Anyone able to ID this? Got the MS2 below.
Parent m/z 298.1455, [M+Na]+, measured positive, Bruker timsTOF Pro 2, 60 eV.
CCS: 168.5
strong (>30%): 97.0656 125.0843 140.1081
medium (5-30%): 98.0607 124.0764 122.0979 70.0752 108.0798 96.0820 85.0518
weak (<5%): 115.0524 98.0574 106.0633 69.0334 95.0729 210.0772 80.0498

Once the [M+Na]+ adduct is accounted for, M = 298.1455 - 22.9892 = 275.1563 Da.
Mass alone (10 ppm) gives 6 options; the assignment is C13H25NO3S, error +2.8 ppm, RDBE 2.
Interpreting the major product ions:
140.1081 C8H14NO+, loss of C5H11NaO2S
125.0843 C7H11NO+, loss of C6H14NaO2S
124.0764 C7H10NO+, loss of C6H15NaO2S
98.0607 C5H8NO+, loss of C8H17NaO2S
97.0656 C6H9O+, loss of C7H16NNaO2S
Fragments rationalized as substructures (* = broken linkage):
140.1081 *CCN(*)C(=O)C1CC1(C)C
125.0843 *CN(*)C(=O)C1CC1(C)C
124.0764 *CN(*)C(=O)C1CC1(C)C
98.0607 *C(=O)N(*)C(C)(C)C
This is N-tert-butyl-N-(2-methanesulfonylethyl)-2,2-dimethylcyclopropane-1-carboxamide (C13H25NO3S): CC1(C)CC1C(=O)N(CCS(C)(=O)=O)C(C)(C)C
Can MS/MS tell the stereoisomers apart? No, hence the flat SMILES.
